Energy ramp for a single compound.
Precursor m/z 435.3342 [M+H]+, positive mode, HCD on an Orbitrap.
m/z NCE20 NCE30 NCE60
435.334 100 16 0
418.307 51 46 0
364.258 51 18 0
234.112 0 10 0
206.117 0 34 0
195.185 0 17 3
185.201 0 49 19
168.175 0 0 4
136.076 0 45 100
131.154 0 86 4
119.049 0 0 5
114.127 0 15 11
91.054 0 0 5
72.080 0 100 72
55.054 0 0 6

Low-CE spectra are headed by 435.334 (C24H43N4O3+); high-CE spectra are headed by 136.076 (C8H10NO+).
formula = C24H42N4O3
class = Amino acids, peptides, and analogues
smiles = CCCC(=O)NC(Cc1ccc(O)cc1)C(=O)NCCCCCCCNCCCCN
name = Philanthotoxin-74
